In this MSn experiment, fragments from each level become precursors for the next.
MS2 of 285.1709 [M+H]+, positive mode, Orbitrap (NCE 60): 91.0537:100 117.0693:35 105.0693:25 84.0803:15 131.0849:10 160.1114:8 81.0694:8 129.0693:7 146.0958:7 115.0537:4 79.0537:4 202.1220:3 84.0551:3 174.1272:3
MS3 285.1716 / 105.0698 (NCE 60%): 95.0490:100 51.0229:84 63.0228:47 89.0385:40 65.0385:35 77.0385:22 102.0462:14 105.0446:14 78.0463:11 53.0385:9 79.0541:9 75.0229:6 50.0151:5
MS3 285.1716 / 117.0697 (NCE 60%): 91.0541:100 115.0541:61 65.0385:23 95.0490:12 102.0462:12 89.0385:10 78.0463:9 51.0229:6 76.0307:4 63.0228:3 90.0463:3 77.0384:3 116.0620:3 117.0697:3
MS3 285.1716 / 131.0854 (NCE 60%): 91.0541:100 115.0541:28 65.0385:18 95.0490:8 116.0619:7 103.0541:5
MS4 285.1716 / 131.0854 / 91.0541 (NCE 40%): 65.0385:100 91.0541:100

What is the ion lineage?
C16H21N4O+, minus C8H12N4O gives C8H9+
C16H21N4O+, minus C7H12N4O gives C9H9+
C16H21N4O+, minus C6H10N4O gives C10H11+, minus C3H4 gives C7H7+
Elemental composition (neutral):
C16H20N4O
Which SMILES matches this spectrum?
c1nnn(C)c1C(=O)N1CCCC(C)(c2ccccc2)C1
